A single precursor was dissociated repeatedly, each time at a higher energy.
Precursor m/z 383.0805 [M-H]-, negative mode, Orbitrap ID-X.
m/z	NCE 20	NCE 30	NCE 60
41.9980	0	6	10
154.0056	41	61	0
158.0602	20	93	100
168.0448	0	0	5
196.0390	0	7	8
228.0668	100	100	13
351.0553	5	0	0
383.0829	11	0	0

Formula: C20H17ClN2O4
Smiles: COC(=O)C(Cc1cc(=O)[nH]c2ccccc12)NC(=O)c1ccc(Cl)cc1
Name: Rebamipide methyl ester
